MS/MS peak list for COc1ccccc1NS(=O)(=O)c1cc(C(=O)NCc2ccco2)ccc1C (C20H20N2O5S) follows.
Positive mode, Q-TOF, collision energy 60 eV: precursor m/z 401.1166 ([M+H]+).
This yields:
strong (>30%): 81.034 108.045 123.068
medium (5-30%): 80.050 90.046 118.042
weak (<5%): 89.039 94.065 151.993 184.077 197.085 214.087
CCS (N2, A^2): 189.8
